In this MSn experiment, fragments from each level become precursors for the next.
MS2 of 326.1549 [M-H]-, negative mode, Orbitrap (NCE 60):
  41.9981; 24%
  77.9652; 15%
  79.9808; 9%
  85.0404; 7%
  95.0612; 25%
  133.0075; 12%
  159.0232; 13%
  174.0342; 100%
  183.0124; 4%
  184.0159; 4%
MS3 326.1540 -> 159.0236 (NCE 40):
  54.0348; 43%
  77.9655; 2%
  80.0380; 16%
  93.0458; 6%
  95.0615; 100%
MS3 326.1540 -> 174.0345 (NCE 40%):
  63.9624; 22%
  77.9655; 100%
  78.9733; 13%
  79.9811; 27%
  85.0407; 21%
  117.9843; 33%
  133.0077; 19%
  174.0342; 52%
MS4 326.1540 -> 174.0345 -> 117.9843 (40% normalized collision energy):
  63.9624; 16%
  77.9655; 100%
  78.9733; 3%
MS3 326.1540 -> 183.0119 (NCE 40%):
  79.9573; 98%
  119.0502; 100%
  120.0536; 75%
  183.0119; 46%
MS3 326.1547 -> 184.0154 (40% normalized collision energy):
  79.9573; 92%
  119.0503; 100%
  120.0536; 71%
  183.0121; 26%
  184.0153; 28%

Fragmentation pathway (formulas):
C15H24N3O3S- -(C10H17NO)-> C5H7N2O2S-
C15H24N3O3S- -(C10H16O)-> C5H8N3O2S-
1. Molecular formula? C15H25N3O3S
2. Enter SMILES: O=S(=O)(NC(=O)CC1CCC(C)(C)CC1)c1cn(C)nc1C
